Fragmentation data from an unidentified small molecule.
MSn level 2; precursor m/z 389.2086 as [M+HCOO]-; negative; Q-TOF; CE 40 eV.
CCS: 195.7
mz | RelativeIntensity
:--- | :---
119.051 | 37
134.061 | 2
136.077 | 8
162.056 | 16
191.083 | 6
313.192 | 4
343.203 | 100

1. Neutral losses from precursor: CH2O2 (formic acid from the adduct) to 343.203
2. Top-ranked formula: C20H28N2O3
3. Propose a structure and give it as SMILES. CC(NC(=O)N1CC2(CCC2)C1C1CCOCC1)c1cccc(O)c1
